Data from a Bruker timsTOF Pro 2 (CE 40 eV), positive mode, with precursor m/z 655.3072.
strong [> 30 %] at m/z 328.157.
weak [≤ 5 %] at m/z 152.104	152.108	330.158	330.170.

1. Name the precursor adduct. [2M+H]+
2. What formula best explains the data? C17H18FN5O
